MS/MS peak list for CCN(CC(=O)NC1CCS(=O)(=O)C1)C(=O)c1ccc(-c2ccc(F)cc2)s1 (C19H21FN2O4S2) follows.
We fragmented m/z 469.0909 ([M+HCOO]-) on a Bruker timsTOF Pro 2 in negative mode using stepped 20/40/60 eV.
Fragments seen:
423.0861 53
246.0689 3
245.0603 100
216.0189 5
177.0170 41
127.0513 81
98.0119 33
Ion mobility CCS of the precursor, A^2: 208.9
